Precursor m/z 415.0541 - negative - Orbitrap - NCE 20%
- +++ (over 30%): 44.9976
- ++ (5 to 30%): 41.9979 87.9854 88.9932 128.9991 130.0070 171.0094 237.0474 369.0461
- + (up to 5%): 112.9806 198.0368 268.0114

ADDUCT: [M+HCOO]-
NEUTRAL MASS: 370.0558
FRAGMENTS: 41.9979 CNO-
FORMULA: C17H14N4O2S2
RDBE: 13
GROUPS: amide, aniline nitrogen, thioether, benzene ring
SMILES: NC(=O)CSc1nnc(CN2c3ccccc3Sc3ccccc32)o1
